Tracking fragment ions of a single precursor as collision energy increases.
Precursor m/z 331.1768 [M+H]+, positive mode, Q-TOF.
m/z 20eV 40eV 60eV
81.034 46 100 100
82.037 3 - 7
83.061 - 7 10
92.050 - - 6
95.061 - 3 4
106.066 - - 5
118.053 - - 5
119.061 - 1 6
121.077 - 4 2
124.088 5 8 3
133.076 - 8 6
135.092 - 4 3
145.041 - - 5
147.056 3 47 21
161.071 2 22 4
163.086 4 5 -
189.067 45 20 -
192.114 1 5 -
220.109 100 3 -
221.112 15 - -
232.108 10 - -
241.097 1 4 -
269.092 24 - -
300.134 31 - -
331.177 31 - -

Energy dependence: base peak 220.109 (C11H14N3O2+) at low CE -> 81.034 (C5H5O+) at high CE.
Major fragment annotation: 300.134 C16H18N3O3+, 269.092 C15H13N2O3+, 220.109 C11H14N3O2+, 189.067 C10H9N2O2+, 161.071 C9H9N2O+, 147.056 C8H7N2O+, 81.034 C5H5O+. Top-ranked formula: C17H22N4O3. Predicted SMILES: CN(Cc1ccco1)C(=O)C1CCC(=O)N(C)C1c1ccnn1C.
